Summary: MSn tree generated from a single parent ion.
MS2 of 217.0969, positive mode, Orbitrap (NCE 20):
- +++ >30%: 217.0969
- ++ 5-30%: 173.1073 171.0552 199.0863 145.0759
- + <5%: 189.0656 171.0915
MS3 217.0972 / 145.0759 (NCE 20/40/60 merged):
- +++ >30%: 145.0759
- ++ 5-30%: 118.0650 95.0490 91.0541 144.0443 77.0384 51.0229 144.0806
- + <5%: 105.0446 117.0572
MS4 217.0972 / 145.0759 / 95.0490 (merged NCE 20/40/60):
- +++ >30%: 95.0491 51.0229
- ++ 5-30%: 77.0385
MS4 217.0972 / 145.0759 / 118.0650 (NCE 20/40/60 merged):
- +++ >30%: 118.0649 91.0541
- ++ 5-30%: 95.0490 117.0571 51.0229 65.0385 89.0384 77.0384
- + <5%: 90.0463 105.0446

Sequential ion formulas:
C12H13N2O2+, minus C3H4O2 gives C9H9N2+, minus CHN gives C8H8N+
Question: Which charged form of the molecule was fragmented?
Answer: [M+H]+
Question: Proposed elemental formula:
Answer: C12H12N2O2
Question: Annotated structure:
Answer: CCn1ncc(C(=O)O)c1-c1ccccc1
